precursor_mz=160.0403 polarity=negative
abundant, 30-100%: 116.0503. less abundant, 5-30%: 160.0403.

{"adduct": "[M-H]-", "candidate_formulas": "C9H7NO2 (-0.6 ppm), C4H8ClN5 (+4.7 ppm)", "formula": "C9H7NO2", "fragments": "116.0503 C8H6N-", "np_class": "Alkaloids > Tryptophan alkaloids", "groups": "carboxylic acid; benzene ring; indole", "smiles": "O=C(O)c1cc2ccccc2[nH]1", "name": "Indole-2-carboxylic acid", "reported_from": "Strychnos cathayensis, Solanum lycopersicum", "instrument": "Orbitrap ID-X", "collision_energy": "NCE 15"}
